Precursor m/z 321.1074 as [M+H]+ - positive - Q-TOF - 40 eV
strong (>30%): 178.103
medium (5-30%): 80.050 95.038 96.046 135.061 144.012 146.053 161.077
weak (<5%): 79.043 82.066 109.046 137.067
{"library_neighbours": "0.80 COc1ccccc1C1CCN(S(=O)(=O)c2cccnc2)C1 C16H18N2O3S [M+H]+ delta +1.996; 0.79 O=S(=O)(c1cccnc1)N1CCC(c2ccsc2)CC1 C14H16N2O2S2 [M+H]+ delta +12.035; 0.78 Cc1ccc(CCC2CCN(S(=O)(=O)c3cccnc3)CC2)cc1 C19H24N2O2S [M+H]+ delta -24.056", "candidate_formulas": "C16H17FN2O2S (+2.0 ppm), C9H21ClN2O8 (+4.6 ppm), C10H20Cl2F2N4O (+5.9 ppm); 68 CHNOPSFCl formulas within 10 ppm", "formula": "C16H17FN2O2S", "fragments": "178.103 C11H13FN+, 161.077 C11H10F+, 146.053 C10H7F+", "diagnostic_ions": "109.046 = fluorobenzyl", "name": "3-{[4-(4-fluorophenyl)-2-methylpyrrolidin-1-yl]sulfonyl}pyridine", "smiles": "CC1CC(c2ccc(F)cc2)CN1S(=O)(=O)c1cccnc1"}
